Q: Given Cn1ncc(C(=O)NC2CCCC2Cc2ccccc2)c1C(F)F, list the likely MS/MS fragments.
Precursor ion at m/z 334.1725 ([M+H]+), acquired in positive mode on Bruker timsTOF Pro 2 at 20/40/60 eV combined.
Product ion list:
- HIGH: 91.0554,136.0515 [C6H6N3O+],156.0577 [C6H7FN3O+],314.1667 [C18H21FN3O+],334.1735 [C18H22F2N3O+]
- MID: 108.0566,109.0404 [C5H5N2O+],159.0373 [C6H5F2N2O+],176.0639 [C6H8F2N3O+],294.1609 [C18H20N3O+]
- LOW: 117.0709,211.0878
CCS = 172.1
